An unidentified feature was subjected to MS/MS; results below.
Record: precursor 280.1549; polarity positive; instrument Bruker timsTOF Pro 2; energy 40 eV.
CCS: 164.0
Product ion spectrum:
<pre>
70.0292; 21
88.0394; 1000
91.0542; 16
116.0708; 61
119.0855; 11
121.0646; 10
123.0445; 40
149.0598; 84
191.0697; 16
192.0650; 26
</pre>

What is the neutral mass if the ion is [M+H]+? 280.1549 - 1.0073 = 279.1476 Da.
13 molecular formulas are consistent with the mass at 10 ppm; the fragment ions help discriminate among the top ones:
C8H21N7O2S -0.4 ppm, 94%
C15H21NO4 +2.0 ppm, 100%
C10H22ClN5O2 +5.1 ppm, 87%
C9H22N5O3P +5.7 ppm, 87%
C8H18FN7O3 +7.6 ppm, 95%
On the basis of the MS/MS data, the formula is C15H21NO4 (+2.0 ppm; 6 rings and double bonds).
MS2 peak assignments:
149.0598 C9H9O2+, loss of C6H13NO2
123.0445 C7H7O2+, loss of C8H15NO2
116.0708 C5H10NO2+, loss of C10H12O2
88.0394 C3H6NO2+, loss of C12H16O2
Substructure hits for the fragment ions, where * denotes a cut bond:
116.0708 *CCNC(=O)OCC
88.0394 *NC(=O)OCC
Final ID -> O1c2c(cccc2OCCNC(=O)OCC)CC1(C)C | C15H21NO4
